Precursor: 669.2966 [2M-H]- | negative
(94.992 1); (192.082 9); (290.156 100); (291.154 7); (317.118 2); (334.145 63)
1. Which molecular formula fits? C13H25N3O5S
2. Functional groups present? carboxylic acid; amide; sulfonamide; piperidine
3. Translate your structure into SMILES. N1(C(=O)C(CC)(CC)C(=O)O)CCCC(CNS(N)(=O)=O)C1
4. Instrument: Bruker timsTOF Pro 2
5. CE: stepped 20/40/60 eV
6. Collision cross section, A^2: 239.4
